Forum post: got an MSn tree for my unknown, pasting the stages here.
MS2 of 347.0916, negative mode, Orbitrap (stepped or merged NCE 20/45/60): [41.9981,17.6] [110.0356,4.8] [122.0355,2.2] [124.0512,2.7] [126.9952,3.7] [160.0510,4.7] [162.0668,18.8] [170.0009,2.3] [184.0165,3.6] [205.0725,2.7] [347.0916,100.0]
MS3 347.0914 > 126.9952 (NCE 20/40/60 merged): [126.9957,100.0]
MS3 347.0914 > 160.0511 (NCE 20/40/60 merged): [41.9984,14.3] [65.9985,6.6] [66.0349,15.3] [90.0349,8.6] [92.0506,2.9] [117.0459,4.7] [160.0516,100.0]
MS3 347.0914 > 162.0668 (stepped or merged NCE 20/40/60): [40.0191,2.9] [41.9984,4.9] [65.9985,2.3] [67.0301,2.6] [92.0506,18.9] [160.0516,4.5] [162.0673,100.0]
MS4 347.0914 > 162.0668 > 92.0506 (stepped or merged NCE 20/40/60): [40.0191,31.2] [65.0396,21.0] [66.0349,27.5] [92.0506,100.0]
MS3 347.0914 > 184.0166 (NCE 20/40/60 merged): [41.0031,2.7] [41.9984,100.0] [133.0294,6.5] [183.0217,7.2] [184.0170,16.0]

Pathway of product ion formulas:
C16H16ClN4O3- -(C10H12N4O2)-> C6H4ClO-
C16H16ClN4O3- -(C8H10ClNO2)-> C8H6N3O-
C16H16ClN4O3- -(C8H8ClNO2)-> C8H8N3O-
C16H16ClN4O3- -(C8H9N3O)-> C8H7ClNO2-
Ion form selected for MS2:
[M-H]-
Which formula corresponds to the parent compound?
C16H17ClN4O3
Tentative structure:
COc1cc(C(=O)NC2CCN(c3cc(=O)[nH]cn3)C2)ccc1Cl
